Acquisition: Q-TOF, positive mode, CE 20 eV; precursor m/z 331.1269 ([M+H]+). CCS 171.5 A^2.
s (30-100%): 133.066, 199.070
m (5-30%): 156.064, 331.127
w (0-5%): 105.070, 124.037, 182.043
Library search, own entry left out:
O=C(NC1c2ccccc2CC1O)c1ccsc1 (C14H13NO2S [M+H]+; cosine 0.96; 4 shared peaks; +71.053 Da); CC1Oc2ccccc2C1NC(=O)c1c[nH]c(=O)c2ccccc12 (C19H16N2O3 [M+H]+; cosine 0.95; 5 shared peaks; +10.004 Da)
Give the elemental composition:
C15H17F3N2O3
2D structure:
COC1(C(F)(F)F)CN(C(=O)NC2CCc3c(O)cccc32)C1
